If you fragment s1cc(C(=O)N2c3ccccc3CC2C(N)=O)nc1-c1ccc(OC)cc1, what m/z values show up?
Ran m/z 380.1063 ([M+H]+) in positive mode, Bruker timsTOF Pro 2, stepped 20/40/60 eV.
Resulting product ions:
big peaks, over 30% | 218.0282 335.0865 146.0609
mid-size peaks, 5 to 30% | 190.0330 133.0531 380.1076 236.0390
small peaks, up to 5% | 139.0223 363.0810 175.0096
